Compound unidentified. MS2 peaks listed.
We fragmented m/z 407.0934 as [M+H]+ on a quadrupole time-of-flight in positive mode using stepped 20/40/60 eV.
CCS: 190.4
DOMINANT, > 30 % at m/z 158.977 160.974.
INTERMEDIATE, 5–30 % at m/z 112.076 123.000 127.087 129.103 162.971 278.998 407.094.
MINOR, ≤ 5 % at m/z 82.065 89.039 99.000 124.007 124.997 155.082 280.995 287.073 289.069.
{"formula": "C20H20Cl2N2O3", "smiles": "NC(=O)C1CCN(C(=O)c2ccccc2OCc2ccc(Cl)cc2Cl)CC1"}
